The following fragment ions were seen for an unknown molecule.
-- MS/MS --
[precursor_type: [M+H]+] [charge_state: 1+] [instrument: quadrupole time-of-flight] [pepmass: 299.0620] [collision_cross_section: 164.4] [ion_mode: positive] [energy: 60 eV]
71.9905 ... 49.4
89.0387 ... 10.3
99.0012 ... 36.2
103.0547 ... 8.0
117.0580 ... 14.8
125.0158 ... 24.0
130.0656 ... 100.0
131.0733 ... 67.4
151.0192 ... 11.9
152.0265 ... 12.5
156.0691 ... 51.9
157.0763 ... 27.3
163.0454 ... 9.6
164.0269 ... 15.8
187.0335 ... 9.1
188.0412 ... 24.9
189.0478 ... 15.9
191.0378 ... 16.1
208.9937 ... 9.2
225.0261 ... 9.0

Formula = C13H15ClN2O2S
Smiles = Cc1c(Cl)cccc1-n1ccnc1SCC(O)CO
Name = 3-{[1-(3-chloro-2-methylphenyl)-1H-imidazol-2-yl]sulfanyl}propane-1,2-diol
